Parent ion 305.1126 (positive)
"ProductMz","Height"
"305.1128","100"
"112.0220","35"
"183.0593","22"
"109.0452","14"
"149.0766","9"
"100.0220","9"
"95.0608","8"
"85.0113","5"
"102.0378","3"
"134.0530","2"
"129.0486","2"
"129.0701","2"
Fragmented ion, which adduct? [M+H]+
Which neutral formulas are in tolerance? C13H18F2N2O2S (-1.3 ppm), C16H17FN2OS (+2.5 ppm), C19H16N2S (+6.3 ppm); 49 CHNOPSFCl formulas within 10 ppm
Neutral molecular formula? C16H17FN2OS
Key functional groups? amide; benzene ring; thiazole; aryl fluoride
Canonical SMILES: Cc1ncsc1CNC(=O)C1CC(c2ccc(F)cc2)C1
Which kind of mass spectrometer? Bruker timsTOF Pro 2
Energy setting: stepped 20/40/60 eV
Collision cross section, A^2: 165.5
